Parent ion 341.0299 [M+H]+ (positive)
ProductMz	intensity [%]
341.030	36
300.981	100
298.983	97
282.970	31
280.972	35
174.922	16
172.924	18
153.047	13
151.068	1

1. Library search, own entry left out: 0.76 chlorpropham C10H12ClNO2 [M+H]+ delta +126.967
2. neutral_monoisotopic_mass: 340.0223
3. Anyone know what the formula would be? C14H14BrFN2O2
4. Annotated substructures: amide; aniline nitrogen; benzene ring; furan; aryl fluoride; aryl bromide
5. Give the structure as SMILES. CC(C)Nc1cc(F)ccc1NC(=O)c1occc1Br
6. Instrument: Bruker timsTOF Pro 2
7. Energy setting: 20 eV
8. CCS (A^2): 164.8
